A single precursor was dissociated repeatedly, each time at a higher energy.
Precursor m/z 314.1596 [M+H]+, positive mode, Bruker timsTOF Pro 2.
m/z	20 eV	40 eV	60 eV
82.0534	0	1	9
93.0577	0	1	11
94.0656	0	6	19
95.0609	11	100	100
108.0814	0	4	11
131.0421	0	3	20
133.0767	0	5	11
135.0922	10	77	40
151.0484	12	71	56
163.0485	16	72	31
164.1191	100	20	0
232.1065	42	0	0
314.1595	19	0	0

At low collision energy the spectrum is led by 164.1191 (C9H14N3+); at high energy, 95.0609 (C5H7N2+) takes over.
Q: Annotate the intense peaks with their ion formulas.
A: 232.1065 C10H13F3N3+; 164.1191 C9H14N3+; 163.0485 C6H6F3N2+; 151.0484 C5H6F3N2+; 135.0922 C8H11N2+; 133.0767 C8H9N2+; 131.0421 C5H5F2N2+; 108.0814 C7H10N+
Q: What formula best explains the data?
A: C14H18F3N5
Q: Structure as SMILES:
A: C1CC(c2cnn(C)c2)N(Cc2nccn2CC(F)(F)F)C1
